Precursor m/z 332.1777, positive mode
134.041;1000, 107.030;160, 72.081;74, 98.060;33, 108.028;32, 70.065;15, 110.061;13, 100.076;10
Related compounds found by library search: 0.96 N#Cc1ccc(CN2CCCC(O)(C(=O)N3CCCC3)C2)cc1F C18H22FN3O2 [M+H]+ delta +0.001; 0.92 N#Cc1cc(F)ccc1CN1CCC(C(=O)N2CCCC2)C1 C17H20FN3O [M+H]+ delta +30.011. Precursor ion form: [M+H]+. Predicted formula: C18H22FN3O2. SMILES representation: N1(C(=O)C2(O)CCCN(Cc3cc(C#N)ccc3F)C2)CCCC1. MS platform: Bruker timsTOF Pro 2. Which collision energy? 60 eV. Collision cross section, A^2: 180.6.
